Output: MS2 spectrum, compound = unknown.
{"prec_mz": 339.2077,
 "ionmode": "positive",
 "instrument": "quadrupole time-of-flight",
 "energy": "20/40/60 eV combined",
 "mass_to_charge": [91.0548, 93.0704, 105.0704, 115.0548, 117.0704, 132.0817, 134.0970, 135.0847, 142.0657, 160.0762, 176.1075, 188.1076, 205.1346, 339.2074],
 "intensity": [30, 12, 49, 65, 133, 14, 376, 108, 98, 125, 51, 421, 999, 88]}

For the [M+H]+ case the neutral comes to 339.2077 - 1.0073 = 338.2004 Da.
We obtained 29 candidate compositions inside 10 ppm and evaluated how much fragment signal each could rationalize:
C21H26N2O2 +2.9 ppm, 96%
C18H30N2O2S -7.0 ppm, 96%
C14H23FN8O +7.5 ppm, 96%
Tie-break: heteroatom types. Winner C21H26N2O2 (+2.9 ppm, RDBE 10); runner-up C18H30N2O2S needs more element kinds.
Candidate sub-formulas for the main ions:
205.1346 C12H17N2O+, loss of C9H10O
188.1076 C12H14NO+, loss of C9H13NO
176.1075 C11H14NO+, loss of C10H13NO
160.0762 C10H10NO+, loss of C11H17NO
142.0657 C10H8N+, loss of C11H19NO2
134.0970 C9H12N+, loss of C12H15NO2
117.0704 C9H9+, loss of C12H18N2O2
115.0548 C9H7+, loss of C12H20N2O2
105.0704 C8H9+, loss of C13H18N2O2
Structural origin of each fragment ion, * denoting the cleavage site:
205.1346 *NCCC(=O)N1CCc2ccccc2C1
188.1076 *CCC(=O)N1CCc2ccccc2C1
160.0762 *C(=O)N1CCc2ccccc2C1
134.0970 *N1CCc2ccccc2C1
Final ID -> CC(CO)(NCCC(=O)N1CCc2ccccc2C1)c1ccccc1 | C21H26N2O2
Closely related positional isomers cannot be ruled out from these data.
